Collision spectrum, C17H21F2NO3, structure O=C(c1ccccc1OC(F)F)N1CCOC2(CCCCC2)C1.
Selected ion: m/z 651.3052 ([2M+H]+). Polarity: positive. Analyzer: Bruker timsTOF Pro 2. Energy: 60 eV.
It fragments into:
171.026;100 212.071;68 186.129;38 306.149;31 95.086;26 232.077;25 164.071;14 121.029;8 214.066;5 104.050;4
